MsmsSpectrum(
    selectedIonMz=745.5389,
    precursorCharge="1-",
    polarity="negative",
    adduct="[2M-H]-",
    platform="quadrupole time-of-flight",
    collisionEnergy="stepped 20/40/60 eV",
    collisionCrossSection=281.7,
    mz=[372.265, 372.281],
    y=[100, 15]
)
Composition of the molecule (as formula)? C22H35N3O2. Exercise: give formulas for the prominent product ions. 372.265 C22H34N3O2-.
